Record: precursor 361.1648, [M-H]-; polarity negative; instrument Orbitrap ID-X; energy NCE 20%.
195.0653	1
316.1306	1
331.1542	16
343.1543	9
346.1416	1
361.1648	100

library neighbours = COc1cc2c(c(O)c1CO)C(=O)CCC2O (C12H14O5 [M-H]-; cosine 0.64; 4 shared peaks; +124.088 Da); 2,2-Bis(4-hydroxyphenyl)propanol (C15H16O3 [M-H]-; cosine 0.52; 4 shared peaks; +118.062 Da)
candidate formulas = C15H27ClN4O4 (0.0 ppm), C14H27N4O5P (+0.5 ppm), C20H26O6 (-2.4 ppm), C18H26ClF3N2 (-4.4 ppm); 34 CHNOPSFCl formulas within 5 ppm
formula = C20H26O6
precursor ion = C20H25O6-
fragments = 343.1543 C20H23O5-; 331.1542 C19H23O5-
neutral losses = H2O (water) to 343.1543, CH2O (formaldehyde) to 331.1542
rdbe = 8
smiles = COc1cc(CC(CO)c2cc(CCCO)cc(OC)c2O)ccc1O
name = Tetrahydrodehydrodiconiferyl alcohol
